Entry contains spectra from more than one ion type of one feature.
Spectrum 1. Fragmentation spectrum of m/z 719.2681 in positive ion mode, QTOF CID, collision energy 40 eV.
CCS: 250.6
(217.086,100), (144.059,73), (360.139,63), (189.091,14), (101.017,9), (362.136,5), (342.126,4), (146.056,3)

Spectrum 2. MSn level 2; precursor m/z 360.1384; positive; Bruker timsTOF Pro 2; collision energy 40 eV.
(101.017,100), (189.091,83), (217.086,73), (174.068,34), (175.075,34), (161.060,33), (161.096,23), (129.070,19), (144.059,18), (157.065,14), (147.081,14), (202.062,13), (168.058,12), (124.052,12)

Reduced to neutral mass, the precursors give 359.1304 from 719.2681 as [2M+H]+; 359.1311 from 360.1384 as [M+H]+.
- What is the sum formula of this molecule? C18H21N3O3S
- MS2 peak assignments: from the [M+H]+ precursor, 217.086 C13H13O3+; 189.091 C12H13O2+; 175.075 C11H11O2+; 161.060 C10H9O2+; 101.017 C3H5N2S+
- Candidate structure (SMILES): COc1ccc2c(c1)C1(CCO2)CC1C(=O)NC(C)c1nnc(C)s1
